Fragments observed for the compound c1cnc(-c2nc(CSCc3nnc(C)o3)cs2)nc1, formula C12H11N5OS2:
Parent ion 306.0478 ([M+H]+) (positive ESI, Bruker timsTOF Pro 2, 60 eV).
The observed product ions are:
strong (>30%): 106.041 164.028
medium (5-30%): 70.995 120.055 123.003 177.036 178.043 208.002
